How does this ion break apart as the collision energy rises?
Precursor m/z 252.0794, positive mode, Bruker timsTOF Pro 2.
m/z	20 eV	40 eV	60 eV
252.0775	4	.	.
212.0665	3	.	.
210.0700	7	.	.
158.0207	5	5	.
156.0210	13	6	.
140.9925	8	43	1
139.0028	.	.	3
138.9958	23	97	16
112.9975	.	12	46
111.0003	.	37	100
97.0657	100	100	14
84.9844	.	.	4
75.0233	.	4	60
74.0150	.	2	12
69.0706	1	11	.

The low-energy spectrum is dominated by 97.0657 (C6H9O+), the high-energy spectrum by 111.0003 (C6H4Cl+).
ADDUCT: [M+H-H2O]+
FORMULA: C13H16ClNO3
SMILES: CCC(C)(CC(=O)O)NC(=O)c1ccccc1Cl
